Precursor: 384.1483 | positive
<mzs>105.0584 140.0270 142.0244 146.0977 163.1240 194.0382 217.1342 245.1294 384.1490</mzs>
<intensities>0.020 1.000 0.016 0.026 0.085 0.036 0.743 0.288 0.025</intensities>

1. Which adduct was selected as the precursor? [M+H]+
2. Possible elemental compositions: C16H19F2N5O4 (+1.3 ppm), C21H22ClN3O2 (+2.5 ppm), C10H20F2N9O3P (+4.0 ppm), C17H20F3N5S (+4.9 ppm), C12H25ClF3N3O5 (-6.4 ppm); 97 CHNOPSFCl formulas within 10 ppm
3. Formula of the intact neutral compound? C21H22ClN3O2
4. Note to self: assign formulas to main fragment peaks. 217.1342 C13H17N2O+; 194.0382 C10H9ClNO+; 140.0270 C7H7ClN+
5. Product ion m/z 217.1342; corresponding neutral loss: C8H6ClNO
6. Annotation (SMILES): O=C(C1CC(=O)N(c2ccc(Cl)cc2)C1)N1CCC(c2ccncc2)CC1
7. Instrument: Bruker timsTOF Pro 2
8. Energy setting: 40 eV
9. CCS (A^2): 187.7
